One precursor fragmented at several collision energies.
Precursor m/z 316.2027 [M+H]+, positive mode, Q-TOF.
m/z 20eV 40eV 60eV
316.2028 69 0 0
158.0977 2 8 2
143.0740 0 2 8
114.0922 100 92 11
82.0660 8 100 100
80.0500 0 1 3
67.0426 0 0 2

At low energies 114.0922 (C6H12NO+) dominates the spectrum; 82.0660 (C5H8N+) does so at high energies.
Main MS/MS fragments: 114.0922 C6H12NO+, 82.0660 C5H8N+
Which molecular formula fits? C18H25N3O2
Top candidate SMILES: COC1CC(C(=O)NCCc2c[nH]c3c(C)cccc23)N(C)C1
